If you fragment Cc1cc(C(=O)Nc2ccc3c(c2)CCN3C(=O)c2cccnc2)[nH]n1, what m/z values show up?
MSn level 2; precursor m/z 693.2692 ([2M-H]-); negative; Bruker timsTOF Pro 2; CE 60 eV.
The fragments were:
abundant (> 30 %): 346.1309 [C19H16N5O2-]
less abundant (5–30 %): 159.0572 [C9H7N2O-] / 262.0971 / 262.1098 [C15H12N5-] / 264.0775 [C15H10N3O2-]
Ion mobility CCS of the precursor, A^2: 262.9
